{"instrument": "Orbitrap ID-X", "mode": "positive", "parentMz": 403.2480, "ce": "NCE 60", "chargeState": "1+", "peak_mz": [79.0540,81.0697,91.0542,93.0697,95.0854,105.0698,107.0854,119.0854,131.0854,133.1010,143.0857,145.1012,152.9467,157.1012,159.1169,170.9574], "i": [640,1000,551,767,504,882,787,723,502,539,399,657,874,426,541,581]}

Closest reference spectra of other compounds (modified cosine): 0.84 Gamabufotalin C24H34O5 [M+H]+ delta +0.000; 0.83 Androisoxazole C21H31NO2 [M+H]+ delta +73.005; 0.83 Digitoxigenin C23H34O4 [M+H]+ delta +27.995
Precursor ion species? [M+H]+
Give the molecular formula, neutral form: C24H34O5
What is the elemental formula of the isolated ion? C24H35O5+
Compound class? Steroid lactones
What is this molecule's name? Telocinobufagin
Annotation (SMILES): CC12CCC(O)CC1(O)CCC1C2CCC2(C)C(c3ccc(=O)oc3)CCC12O
What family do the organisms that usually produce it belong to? Bufonidae
